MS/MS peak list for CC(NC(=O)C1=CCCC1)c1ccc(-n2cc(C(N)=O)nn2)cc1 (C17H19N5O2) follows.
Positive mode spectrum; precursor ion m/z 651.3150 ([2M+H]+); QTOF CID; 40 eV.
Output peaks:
ms2 = [(112.0763,0.14,"C6H10NO+"),(120.0816,0.23,"C8H10N+"),(144.0815,0.27,"C10H10N+"),(146.0608,0.05,"C9H8NO+"),(170.0602,0.09,"C11H8NO+"),(187.0873,1.00),(188.0694,0.02),(215.0937,0.40,"C11H11N4O+"),(326.1618,0.71,"C17H20N5O2+")]
